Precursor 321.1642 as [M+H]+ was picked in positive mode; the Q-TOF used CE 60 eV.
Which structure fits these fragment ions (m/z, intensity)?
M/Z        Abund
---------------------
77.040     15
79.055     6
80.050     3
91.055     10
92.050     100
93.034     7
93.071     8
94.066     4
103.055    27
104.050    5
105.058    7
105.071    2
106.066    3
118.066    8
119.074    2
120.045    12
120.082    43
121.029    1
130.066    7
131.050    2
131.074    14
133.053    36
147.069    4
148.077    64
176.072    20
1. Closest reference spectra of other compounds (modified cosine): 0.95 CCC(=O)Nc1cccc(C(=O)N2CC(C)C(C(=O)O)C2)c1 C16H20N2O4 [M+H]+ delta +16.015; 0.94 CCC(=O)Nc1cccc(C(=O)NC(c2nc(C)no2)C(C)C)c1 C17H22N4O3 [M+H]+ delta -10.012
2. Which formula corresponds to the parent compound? C17H24N2O2S
3. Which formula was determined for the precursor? C17H25N2O2S+
4. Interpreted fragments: 176.072 C10H10NO2+; 148.077 C9H10NO+; 133.053 C8H7NO+; 131.074 C9H9N+; 120.082 C8H10N+; 120.045 C7H6NO+; 92.050 C6H6N+; 77.040 C6H5+
5. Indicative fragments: 77.040 = phenyl
6. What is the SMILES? CCC(=O)Nc1cccc(C(=O)N2CCSC(C(C)C)C2)c1
